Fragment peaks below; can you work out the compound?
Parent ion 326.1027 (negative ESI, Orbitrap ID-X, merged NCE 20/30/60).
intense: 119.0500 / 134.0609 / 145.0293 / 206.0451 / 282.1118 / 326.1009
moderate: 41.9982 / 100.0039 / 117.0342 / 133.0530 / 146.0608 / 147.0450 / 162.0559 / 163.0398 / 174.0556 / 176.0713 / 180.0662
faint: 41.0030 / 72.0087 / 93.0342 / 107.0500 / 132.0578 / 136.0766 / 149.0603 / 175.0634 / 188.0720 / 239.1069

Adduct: [M-H]-
Neutral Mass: 327.1107
Precursor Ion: C18H16NO5-
Fragments: 282.1118 C17H16NO3-, 206.0451 C10H8NO4-, 163.0398 C9H7O3-, 147.0450 C9H7O2-, 145.0293 C9H5O2-, 134.0609 C8H8NO-, 119.0500 C8H7O-, 117.0342 C8H5O-
Neutral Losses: CO2 (carbon dioxide) to 282.1118
Diagnostic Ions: 41.9982 = cyanate
Formula: C18H17NO5
Rdbe: 11
Class: Amino acids, peptides, and analogues
Groups: carboxylic acid, amide, phenol, benzene ring
Smiles: O=C(C=Cc1ccc(O)cc1)NC(Cc1ccc(O)cc1)C(=O)O
Name: (2S)-3-(4-hydroxyphenyl)-2-[3-(4-hydroxyphenyl)prop-2-enamido]propanoic acid
Reported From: Theobroma cacao, Allium atroviolaceum
